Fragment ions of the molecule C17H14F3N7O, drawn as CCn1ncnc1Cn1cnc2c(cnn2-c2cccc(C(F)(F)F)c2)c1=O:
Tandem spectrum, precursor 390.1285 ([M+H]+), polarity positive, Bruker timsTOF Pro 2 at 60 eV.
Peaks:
Major, over 30%: m/z 82.0407, 110.0717 [C5H8N3+]
Moderate, 5 to 30%: m/z 236.0432, 237.0274, 261.0585 [C12H7F2N4O+], 263.0538 [C12H6F3N4+], 264.0385 [C12H5F3N3O+], 281.0652 [C12H8F3N4O+]
Minor, up to 5%: m/z 145.0269, 184.0370, 209.0316, 241.0533 [C12H6FN4O+], 254.0545
CCS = 192.2
